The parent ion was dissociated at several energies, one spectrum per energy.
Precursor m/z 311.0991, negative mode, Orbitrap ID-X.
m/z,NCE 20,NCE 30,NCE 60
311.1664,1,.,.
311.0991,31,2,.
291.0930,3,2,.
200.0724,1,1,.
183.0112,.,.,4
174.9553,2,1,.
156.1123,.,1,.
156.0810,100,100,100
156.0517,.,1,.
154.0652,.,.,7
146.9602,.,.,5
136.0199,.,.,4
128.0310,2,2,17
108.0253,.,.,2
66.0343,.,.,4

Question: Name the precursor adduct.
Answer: [M-H]-
Question: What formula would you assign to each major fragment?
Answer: 156.0810 C11H10N-, 128.0310 C6H4F2N-
Question: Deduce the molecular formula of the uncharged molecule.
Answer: C18H14F2N2O
Question: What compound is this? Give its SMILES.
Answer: O=C(Nc1cc(F)ccc1F)C(c1ccccc1)n1cccc1
